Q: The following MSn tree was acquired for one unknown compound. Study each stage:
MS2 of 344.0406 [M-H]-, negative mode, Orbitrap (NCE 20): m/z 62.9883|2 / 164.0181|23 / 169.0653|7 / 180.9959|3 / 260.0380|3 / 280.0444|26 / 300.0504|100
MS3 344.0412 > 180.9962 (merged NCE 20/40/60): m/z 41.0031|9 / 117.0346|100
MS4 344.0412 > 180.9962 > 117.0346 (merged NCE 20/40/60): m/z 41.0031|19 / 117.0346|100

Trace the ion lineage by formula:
C14H12F2NO5S- -(C6H7F2NO2)-> C8H5O3S- -(O2S)-> C8H5O-
formula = C14H13F2NO5S
smiles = O=C(O)C1CN(S(=O)(=O)c2cc3ccccc3o2)CCC1(F)F
